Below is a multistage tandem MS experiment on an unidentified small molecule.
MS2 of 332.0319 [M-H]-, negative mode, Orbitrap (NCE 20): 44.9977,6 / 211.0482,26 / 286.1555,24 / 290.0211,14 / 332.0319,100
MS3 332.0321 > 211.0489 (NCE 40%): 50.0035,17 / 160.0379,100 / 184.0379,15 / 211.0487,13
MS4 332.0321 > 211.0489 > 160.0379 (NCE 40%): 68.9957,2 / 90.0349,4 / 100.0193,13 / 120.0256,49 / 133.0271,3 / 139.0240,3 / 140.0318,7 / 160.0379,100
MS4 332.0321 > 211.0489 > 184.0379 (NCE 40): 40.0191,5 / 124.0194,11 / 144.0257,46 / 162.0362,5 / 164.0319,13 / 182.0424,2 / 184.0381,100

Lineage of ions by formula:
C12H9F3N3O3S- -(C2H3NO3S)-> C10H6F3N2- -(C3HN)-> C7H5F3N-
C12H9F3N3O3S- -(C2H3NO3S)-> C10H6F3N2- -(CHN)-> C9H5F3N-
- Which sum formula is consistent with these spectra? C12H10F3N3O3S
- Assigned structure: CC(=O)NS(=O)(=O)c1cnn(-c2cccc(C(F)(F)F)c2)c1
